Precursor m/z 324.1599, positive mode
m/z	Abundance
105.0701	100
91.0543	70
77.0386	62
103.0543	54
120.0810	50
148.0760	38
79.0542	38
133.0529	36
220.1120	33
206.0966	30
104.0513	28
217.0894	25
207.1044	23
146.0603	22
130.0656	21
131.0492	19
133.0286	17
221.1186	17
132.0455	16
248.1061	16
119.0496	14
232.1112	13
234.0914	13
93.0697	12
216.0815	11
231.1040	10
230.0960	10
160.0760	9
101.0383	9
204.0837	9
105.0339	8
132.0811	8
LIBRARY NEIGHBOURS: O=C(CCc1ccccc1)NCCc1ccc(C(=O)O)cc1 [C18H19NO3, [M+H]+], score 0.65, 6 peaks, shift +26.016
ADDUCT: [M+H]+
FORMULA: C20H21NO3
SMILES: CCN(C(=O)C1Cc2ccccc2C(=O)O1)c1cc(C)ccc1C
INSTRUMENT: Bruker timsTOF Pro 2
COLLISION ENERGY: 60 eV
CCS: 175.1
